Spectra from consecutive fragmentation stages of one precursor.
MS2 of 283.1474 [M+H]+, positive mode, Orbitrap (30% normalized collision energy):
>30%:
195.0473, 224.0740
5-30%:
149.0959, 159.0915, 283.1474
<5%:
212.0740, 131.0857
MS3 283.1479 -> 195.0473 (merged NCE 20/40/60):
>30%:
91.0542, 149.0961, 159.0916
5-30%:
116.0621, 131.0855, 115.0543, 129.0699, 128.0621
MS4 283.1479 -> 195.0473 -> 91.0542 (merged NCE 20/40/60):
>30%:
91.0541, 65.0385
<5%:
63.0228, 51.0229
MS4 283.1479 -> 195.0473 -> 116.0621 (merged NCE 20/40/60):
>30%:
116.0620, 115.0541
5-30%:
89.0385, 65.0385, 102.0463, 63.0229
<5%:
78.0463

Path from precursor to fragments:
C14H23N2O2S+ -(C4H12N2)-> C10H11O2S+ -(C3H4O2S)-> C7H7+
C14H23N2O2S+ -(C4H12N2)-> C10H11O2S+ -(CH3O2S)-> C9H8+
Question: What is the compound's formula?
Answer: C14H22N2O2S
Question: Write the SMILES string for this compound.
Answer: CC(N)CCNS(=O)(=O)c1ccc2c(c1)CCCC2
